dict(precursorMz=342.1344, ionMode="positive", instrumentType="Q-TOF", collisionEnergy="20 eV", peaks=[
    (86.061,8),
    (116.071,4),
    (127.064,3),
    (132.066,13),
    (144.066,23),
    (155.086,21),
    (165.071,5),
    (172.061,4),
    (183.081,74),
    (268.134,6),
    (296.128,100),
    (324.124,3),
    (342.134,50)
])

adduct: [M+H]+
neutral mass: 341.1263
precursor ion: C19H20NO5+
fragments: 296.128 C18H18NO3+, 268.134 C17H18NO2+, 183.081 C13H11O+, 165.071 C13H9+, 155.086 C12H11+, 144.066 C6H10NO3+, 132.066 C5H10NO3+, 86.061 C4H8NO+
neutral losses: CH2O2 (formic acid (or H2O + CO)) to 296.128
formula: C19H19NO5
rdbe: 11
groups: carboxylic acid, amide, benzene ring, morpholine
smiles: O=C(O)C1COCCN1C(=O)COc1ccccc1-c1ccccc1
name: 4-(2-{[1,1'-biphenyl]-2-yloxy}acetyl)morpholine-3-carboxylic acid
